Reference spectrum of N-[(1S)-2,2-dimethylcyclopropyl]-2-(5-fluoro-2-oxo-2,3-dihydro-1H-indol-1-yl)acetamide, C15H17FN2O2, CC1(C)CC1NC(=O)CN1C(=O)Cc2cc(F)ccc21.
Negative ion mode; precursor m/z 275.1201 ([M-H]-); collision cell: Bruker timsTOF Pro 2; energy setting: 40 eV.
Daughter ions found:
strong (>30%): 134.042 [C8H5FN-] 162.036 [C9H5FNO-]
medium (5-30%): 149.028 [C8H4FNO-] 150.036 [C8H5FNO-] 164.052 [C9H7FNO-]
weak (<5%): 114.035 [C8H4N-] 126.035 [C9H4N-] 146.042 [C9H5FN-]
CCS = 163.6
